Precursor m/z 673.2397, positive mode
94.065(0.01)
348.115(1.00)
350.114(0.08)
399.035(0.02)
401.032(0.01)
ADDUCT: [2M+Na]+
FORMULA: C18H19N3OS
SMILES: Cc1nc(Cc2ccccc2)sc1C(=O)NCc1ccn(C)c1
INSTRUMENT: Bruker timsTOF Pro 2
COLLISION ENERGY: stepped 20/40/60 eV
CCS: 246.1
